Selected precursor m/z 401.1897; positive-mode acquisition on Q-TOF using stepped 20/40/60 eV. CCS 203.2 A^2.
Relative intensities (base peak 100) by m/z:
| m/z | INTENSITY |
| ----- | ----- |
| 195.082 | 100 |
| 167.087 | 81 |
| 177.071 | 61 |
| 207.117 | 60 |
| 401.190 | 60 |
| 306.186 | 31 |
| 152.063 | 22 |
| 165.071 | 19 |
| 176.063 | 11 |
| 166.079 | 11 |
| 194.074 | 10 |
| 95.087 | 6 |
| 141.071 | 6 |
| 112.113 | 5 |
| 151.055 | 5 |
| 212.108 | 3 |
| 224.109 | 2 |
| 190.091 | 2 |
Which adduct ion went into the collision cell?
[M+H]+
Determine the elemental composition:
C22H28N2O3S
Does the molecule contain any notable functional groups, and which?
amide; sulfonamide; benzene ring
What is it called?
N-[(2-methanesulfonamidocyclohexyl)methyl]-2-(naphthalen-2-yl)cyclopropane-1-carboxamide
Give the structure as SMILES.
CS(=O)(=O)NC1CCCCC1CNC(=O)C1CC1c1ccc2ccccc2c1
